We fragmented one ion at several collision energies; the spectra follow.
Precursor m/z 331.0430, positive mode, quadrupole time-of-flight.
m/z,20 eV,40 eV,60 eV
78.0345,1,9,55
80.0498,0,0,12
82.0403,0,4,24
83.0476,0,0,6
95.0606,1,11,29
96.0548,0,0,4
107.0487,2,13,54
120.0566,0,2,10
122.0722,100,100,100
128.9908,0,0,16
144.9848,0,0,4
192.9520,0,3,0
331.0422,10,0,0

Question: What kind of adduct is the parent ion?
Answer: [M+H]+
Question: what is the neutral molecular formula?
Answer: C12H12ClFN4O2S
Question: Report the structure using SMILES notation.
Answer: O=S(=O)(NC1(c2nnc[nH]2)CCC1)c1ccc(F)cc1Cl
